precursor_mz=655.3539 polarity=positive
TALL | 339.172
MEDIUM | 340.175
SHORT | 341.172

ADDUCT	[2M+Na]+
FORMULA	C15H28N2O3S
PRECURSOR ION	C30H56N4NaO6S2+
INSTRUMENT	Bruker timsTOF Pro 2
COLLISION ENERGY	40 eV
CCS	245.1
